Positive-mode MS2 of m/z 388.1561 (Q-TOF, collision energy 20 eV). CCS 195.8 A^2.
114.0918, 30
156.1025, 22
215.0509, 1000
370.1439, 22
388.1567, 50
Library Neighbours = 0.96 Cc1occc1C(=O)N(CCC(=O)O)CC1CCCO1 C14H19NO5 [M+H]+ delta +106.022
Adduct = [M+H]+
Neutral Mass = 387.1482
Formula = C21H22FNO5
Precursor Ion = C21H23FNO5+
Fragments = 215.0509 C13H8FO2+
Groups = carboxylic acid; amide; benzene ring; aryl fluoride
Smiles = O=C(O)CCN(C(=O)c1ccc(Oc2cccc(F)c2)cc1)C1CCOCC1
Name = 3-{1-[4-(3-fluorophenoxy)phenyl]-N-(oxan-4-yl)formamido}propanoic acid
